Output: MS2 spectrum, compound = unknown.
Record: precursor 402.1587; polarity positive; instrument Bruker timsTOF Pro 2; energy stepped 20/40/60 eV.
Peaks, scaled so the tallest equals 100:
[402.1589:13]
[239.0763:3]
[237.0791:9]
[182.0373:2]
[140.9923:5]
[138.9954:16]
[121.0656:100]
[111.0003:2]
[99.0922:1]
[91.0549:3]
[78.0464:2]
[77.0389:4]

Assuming [M+H]+, what neutral mass results? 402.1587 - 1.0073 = 401.1514 Da.
My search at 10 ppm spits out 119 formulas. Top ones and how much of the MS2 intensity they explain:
C17H25FN3O5P -0.4 ppm, 100%
C13H24N9O2PS +0.7 ppm, 100%
C16H21F2N5O5 +0.9 ppm, 100%
C21H24ClN3O3 +2.0 ppm, 98%
C21H24ClN3O3 and C16H21F2N5O5 explain the fragments about equally well. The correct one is C21H24ClN3O3 (+2.0 ppm, RDBE 11).
Explained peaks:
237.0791 C12H14ClN2O+, loss of C9H11NO2
138.9954 C7H4ClO+, loss of C14H21N3O2
121.0656 C8H9O+, loss of C13H16ClN3O2; methoxybenzyl
91.0549 C7H7+, loss of C14H18ClN3O3; benzyl/tropylium
77.0389 C6H5+, loss of C15H20ClN3O3; phenyl
Substructures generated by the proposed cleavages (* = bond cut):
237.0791 *CN1CCN(C(=O)c2ccccc2Cl)CC1
138.9954 *C(=O)c1ccccc1Cl
121.0656 *Cc1ccc(OC)cc1
91.0549 *Cc1ccc(*)cc1
Result: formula C21H24ClN3O3, SMILES COc1ccc(CNC(=O)CN2CCN(C(=O)c3ccccc3Cl)CC2)cc1
